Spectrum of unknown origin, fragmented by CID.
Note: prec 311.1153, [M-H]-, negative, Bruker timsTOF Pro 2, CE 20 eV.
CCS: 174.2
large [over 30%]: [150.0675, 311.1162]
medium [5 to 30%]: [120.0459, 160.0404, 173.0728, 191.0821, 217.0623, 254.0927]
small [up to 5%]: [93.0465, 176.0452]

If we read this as [M-H]-, the neutral should be 311.1153 + 1.0073 = 312.1226 Da.
10 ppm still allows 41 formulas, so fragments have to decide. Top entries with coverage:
C16H16N4O3 +1.1 ppm, 100%
C9H16N10OS -1.1 ppm, 100%
C12H12N10O +9.7 ppm, 100%
No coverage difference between C16H16N4O3 and C12H12N10O was observed; formula = C16H16N4O3 (+1.1 ppm, RDBE 11).
Fragment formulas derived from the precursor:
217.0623 C11H9N2O3-, loss of C5H6N2
191.0821 C10H11N2O2-, loss of C6H4N2O
173.0728 C10H9N2O-, loss of C6H6N2O2
160.0404 C9H6NO2-, loss of C7H9N3O
150.0675 C7H8N3O-, loss of C9H7NO2
120.0459 C7H6NO-, loss of C9H9N3O2
93.0465 C5H5N2-, loss of C11H10N2O3
These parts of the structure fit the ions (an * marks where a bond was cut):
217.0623 *C(=O)CNC(=O)CNC(=O)c1ccccc1
191.0821 *CNC(=O)CNC(=O)c1ccccc1
160.0404 *C(=O)CNC(=O)c1ccccc1
150.0675 *NCC(=O)Nc1cccnc1
Note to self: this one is O=C(CNC(=O)c1ccccc1)NCC(=O)Nc1cccnc1, C16H16N4O3.
